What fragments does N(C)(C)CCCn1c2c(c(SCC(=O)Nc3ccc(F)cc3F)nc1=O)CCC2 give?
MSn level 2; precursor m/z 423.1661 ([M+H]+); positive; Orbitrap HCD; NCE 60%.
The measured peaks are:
m=42.0337 i=3
m=58.0648 i=39
m=84.0803 i=60
m=86.0960 i=100
m=190.1097 i=2
m=195.0583 i=6
m=209.0741 i=2
m=221.0742 i=6
m=223.0897 i=5
m=249.0689 i=2
m=378.1074 i=2
